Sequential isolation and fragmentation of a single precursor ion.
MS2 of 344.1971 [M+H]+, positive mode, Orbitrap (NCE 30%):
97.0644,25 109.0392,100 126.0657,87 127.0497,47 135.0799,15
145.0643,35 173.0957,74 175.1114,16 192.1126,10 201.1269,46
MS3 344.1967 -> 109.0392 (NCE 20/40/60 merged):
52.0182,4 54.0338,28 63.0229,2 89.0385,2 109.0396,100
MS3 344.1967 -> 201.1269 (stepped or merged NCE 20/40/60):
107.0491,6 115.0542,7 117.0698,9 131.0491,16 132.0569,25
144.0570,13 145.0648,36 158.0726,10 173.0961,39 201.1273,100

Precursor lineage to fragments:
C19H26N3O3+ -(C14H21NO2)-> C5H5N2O+
C19H26N3O3+ -(C5H9N3O2)-> C14H17O+
Which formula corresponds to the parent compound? C19H25N3O3. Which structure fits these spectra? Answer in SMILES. CCOc1ccc(C2(CNC(=O)c3ccn(C)n3)CCOCC2)cc1.
